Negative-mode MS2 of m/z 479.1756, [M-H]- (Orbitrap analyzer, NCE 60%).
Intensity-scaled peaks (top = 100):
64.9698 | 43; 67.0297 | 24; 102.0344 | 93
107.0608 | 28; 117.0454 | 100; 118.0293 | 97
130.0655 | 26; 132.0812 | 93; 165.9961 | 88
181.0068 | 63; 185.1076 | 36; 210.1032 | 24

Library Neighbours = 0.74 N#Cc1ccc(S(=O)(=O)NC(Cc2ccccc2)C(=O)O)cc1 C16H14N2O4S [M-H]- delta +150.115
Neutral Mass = 480.1831
Formula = C25H28N4O4S
Smiles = CC(NC(=O)C1CCN(S(=O)(=O)c2ccc(C#N)cc2)CC1)C(=O)N1CCCc2ccccc21
Name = 1-(4-CYANOBENZENESULFONYL)-N-[1-OXO-1-(1,2,3,4-TETRAHYDROQUINOLIN-1-YL)PROPAN-2-YL]PIPERIDINE-4-CARBOXAMIDE
